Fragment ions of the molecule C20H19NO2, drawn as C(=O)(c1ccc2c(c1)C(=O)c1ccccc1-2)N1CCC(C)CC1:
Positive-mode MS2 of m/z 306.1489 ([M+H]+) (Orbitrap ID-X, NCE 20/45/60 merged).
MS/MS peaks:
Mass: 306.1487,207.0437,151.0540,55.0540,197.0594,179.0491,83.0850,126.0907
Relative intensity: 100,91,12,10,10,5,3,3
assignment: C20H20NO2+,C14H7O2+,C12H7+,C4H7+,C13H9O2+,C13H7O+,C6H11+,C7H12NO+
